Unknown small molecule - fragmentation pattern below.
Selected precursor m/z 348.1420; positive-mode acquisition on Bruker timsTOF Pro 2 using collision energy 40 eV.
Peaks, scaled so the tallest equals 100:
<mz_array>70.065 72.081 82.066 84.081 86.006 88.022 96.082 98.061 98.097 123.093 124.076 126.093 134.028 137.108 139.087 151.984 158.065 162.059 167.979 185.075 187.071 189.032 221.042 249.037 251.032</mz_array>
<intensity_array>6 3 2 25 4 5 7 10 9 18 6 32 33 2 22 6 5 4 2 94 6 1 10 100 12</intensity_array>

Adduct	[M+H]+
Formula	C14H25N3O3S2
Groups	amide; sulfonamide; thioether; piperidine; pyrrolidine
Smiles	CC1CCCCN1S(=O)(=O)N1CSCC1C(=O)N1CCCC1
Name	2-methyl-1-{[4-(pyrrolidine-1-carbonyl)-1,3-thiazolidin-3-yl]sulfonyl}piperidine
